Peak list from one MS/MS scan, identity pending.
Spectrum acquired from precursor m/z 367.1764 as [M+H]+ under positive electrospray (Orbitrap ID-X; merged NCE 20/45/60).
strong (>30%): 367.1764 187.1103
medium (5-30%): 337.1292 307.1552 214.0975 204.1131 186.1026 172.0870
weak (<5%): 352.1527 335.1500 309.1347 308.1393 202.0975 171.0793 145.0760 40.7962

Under [M+H]+, neutral M equals 367.1764 - 1.0073 = 366.1691 Da.
Accurate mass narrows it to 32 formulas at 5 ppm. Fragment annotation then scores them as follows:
C20H22N4O3 -0.2 ppm, 99%
C15H23ClN8O +2.2 ppm, 99%
C14H23N8O2P +2.6 ppm, 99%
C13H19FN10O2 +4.0 ppm, 99%
Rather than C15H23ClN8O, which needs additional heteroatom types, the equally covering C20H22N4O3 is selected (-0.2 ppm, RDBE 12).
Observed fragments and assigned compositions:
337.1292 C18H17N4O3+, loss of C2H6
307.1552 C18H19N4O+, loss of C2H4O2
214.0975 C12H12N3O+, loss of C8H11NO2
187.1103 C11H13N3+, loss of C9H10NO3
186.1026 C11H12N3+, loss of C9H11NO3
Fragment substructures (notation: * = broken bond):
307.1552 *c1ccc(*)c(NC(=O)c2c3c(nc4c2c(C)nn4C)CCC3)c1
214.0975 *C(=O)c1c2c(nc3c1c(C)nn3C)CCC2
187.1103 *c1c2c(nc3c1c(C)nn3C)CCC2
186.1026 *c1c2c(nc3c1c(C)nn3C)CCC2
Final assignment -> N-(2,5-dimethoxyphenyl)-1,3-dimethyl-1,5,6,7-tetrahydrocyclopenta[b]pyrazolo[4,3-e]pyridine-4-carboxamide, C20H22N4O3, COc1ccc(OC)c(NC(=O)c2c3c(nc4c2c(C)nn4C)CCC3)c1
